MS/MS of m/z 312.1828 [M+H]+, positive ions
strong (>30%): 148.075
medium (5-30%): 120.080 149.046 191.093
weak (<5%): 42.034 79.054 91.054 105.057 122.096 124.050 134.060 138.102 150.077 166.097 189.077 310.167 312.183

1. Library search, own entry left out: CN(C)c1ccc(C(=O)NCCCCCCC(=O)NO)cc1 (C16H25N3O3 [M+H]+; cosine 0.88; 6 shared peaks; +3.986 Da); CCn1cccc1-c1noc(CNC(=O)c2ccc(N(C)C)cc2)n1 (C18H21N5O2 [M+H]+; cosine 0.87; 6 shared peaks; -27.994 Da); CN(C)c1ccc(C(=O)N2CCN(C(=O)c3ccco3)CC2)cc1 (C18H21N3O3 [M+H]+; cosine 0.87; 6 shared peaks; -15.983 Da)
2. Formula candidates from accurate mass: C14H30FNOS2 (+0.8 ppm), C9H23ClFN9 (+2.0 ppm), C15H26N3O2P (-2.4 ppm), C17H21N5O (+2.9 ppm), C13H29NO5S (-3.6 ppm); 10 CHNOPSFCl formulas within 5 ppm
3. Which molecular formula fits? C17H21N5O
4. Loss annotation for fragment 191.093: C8H11N
5. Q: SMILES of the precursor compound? N(C(=O)c1ccc(N(C)C)cc1)c1cnc(N2CCCC2)nc1
6. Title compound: 4-(DIMETHYLAMINO)-N-[2-(PYRROLIDIN-1-YL)PYRIMIDIN-5-YL]BENZAMIDE
7. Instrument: Orbitrap ID-X
8. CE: NCE 60
